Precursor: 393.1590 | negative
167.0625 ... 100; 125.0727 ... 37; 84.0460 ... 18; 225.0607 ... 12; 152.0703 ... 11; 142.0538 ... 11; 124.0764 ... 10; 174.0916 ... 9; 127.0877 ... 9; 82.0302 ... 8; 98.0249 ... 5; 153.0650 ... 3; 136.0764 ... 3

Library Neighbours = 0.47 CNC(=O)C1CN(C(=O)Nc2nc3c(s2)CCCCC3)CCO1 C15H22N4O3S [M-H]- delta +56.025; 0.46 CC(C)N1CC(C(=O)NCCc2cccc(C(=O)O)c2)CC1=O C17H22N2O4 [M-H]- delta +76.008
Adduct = [M-H]-
Formula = C20H27ClN2O4
Smiles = CC(C)C(C(=O)NC1CCN(C(C(=O)O)C(C)C)C1=O)c1cccc(Cl)c1
Instrument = Bruker timsTOF Pro 2
Collision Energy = 60 eV
Ccs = 195.6
